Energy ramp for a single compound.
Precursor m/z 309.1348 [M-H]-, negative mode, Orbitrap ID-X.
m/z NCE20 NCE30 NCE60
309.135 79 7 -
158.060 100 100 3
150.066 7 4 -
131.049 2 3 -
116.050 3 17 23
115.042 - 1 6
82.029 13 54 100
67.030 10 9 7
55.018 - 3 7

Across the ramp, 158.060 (C10H8NO-) is the base peak at the low end and 82.029 (C4H4NO-) at the high end.
- MS2 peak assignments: 158.060 C10H8NO-; 116.050 C8H6N-; 82.029 C4H4NO-; 67.030 C3H3N2-
- Which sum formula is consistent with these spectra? C17H18N4O2
- Compound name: N-[3-(1H-imidazol-1-yl)propyl]-5-methyl-3-phenyl-1,2-oxazole-4-carboxamide
- Give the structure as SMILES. Cc1onc(-c2ccccc2)c1C(=O)NCCCn1ccnc1
